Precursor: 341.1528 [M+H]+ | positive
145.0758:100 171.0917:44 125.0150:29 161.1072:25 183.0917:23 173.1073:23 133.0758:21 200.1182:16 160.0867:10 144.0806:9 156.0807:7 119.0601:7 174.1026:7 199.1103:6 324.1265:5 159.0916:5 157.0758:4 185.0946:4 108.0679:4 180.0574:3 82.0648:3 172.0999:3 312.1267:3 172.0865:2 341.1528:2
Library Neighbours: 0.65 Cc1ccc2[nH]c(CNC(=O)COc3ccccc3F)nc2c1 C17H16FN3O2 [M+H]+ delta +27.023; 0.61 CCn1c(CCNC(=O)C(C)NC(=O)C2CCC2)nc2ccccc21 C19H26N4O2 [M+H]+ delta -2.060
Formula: C19H21ClN4
Smiles: Clc1cccc(CN=C2Nc3ccccc3NC23CCNCC3)c1
Name: Liproxstatin-1
Instrument: Orbitrap ID-X
Collision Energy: 45% (normalized)
